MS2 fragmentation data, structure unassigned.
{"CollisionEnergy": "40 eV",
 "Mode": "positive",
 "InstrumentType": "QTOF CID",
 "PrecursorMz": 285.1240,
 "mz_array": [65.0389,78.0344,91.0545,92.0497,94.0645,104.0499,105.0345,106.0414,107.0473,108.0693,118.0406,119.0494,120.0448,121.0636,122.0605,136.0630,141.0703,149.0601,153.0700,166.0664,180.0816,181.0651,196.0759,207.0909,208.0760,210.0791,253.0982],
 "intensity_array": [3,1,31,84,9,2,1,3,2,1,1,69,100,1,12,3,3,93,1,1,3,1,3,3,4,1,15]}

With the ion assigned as [M+H]+, the free molecule has mass 285.1240 - 1.0073 = 284.1167.
Neutral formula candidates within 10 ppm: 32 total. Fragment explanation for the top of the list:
C13H17FN2O4 -1.8 ppm, 94%
C16H16N2O3 +2.2 ppm, 96%
C11H17ClN6O +5.2 ppm, 95%
Of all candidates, C16H16N2O3 explains the product ions best (+2.2 ppm, RDBE 10).
Top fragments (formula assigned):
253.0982 C15H13N2O2+, loss of methanol (CH4O)
208.0760 C14H10NO+, loss of C2H7NO2
149.0601 C9H9O2+, loss of C7H8N2O
122.0605 C7H8NO+, loss of C9H9NO2
120.0448 C7H6NO+, loss of C9H11NO2
119.0494 C8H7O+, loss of C8H10N2O2
94.0645 C6H8N+, loss of C10H9NO3
92.0497 C6H6N+, loss of C10H11NO3
91.0545 C7H7+, loss of C9H10N2O3; benzyl/tropylium
Each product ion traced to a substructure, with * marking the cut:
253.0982 *C(=O)c1cccc(CNC(=O)c2cccnc2C)c1
149.0601 *Cc1cccc(C(=O)OC)c1
122.0605 *C(=O)c1cccnc1C
120.0448 *C(=O)c1cccnc1C
Match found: C16H16N2O3 / COC(=O)c1cccc(CNC(=O)c2cccnc2C)c1
